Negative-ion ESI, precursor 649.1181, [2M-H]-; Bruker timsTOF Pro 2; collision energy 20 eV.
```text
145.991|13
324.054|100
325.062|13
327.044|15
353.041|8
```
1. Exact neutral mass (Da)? 325.0620
2. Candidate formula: C14H15NO6S
3. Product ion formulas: 324.054 C14H14NO6S-, 145.991 C4H4NO3S-
4. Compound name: 3-(furan-3-sulfonamido)-3-(4-methoxyphenyl)propanoic acid
5. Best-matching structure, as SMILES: c1(S(=O)(=O)NC(CC(=O)O)c2ccc(OC)cc2)ccoc1
